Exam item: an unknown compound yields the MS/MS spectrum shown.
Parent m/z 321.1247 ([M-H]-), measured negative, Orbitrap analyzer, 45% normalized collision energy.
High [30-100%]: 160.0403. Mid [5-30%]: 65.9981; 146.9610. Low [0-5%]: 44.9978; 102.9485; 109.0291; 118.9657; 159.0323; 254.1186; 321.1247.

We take [M-H]-, so the intact neutral weighs 321.1247 + 1.0073 = 322.1320 Da.
My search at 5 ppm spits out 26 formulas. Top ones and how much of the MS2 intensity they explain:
C19H18N2O3 +0.7 ppm, 87%
C13H24Cl2N4O -2.3 ppm, 85%
C16H19FN2O4 -2.8 ppm, 87%
C14H19ClN6O +3.4 ppm, 85%
C13H19N6O2P +3.9 ppm, 87%
Result: C19H18N2O3 (+0.7 ppm, RDBE 12). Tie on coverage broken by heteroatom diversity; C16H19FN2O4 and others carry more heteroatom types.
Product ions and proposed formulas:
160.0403 C9H6NO2-, loss of C10H11NO
159.0323 C9H5NO2-, loss of C10H12NO
109.0291 C6H5O2-, loss of C13H12N2O
Bond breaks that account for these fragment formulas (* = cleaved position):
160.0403 *C(C#N)=Cc1ccc(O)c(O)c1
159.0323 *C(C#N)=Cc1ccc(O)c(O)c1
109.0291 *c1ccc(O)c(O)c1
So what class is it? Cinnamic acids and derivatives / Hydroxycinnamic acids and derivatives
Taken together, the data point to TYRPHOSTIN AG 555 (C19H18N2O3; N#CC(=Cc1ccc(O)c(O)c1)C(=O)NCCCc1ccccc1).
